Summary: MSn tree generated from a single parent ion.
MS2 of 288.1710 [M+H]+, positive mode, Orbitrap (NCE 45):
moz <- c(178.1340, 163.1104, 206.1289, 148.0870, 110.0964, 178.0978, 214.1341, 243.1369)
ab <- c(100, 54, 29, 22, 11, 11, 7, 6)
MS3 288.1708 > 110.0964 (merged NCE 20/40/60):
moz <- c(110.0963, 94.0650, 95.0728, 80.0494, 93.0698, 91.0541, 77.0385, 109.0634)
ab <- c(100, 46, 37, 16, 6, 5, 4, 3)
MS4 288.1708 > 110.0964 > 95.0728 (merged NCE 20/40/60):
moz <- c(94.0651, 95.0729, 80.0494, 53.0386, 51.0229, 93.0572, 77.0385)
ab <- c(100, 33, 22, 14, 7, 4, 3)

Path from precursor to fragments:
C16H22N3O2+ -(C9H10N2O2)-> C7H12N+ -(CH3)-> C6H9N+
Provide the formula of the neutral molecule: C16H21N3O2. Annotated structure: CC(C)(C)c1ccnc(N2CCOC(c3ccco3)C2)n1.
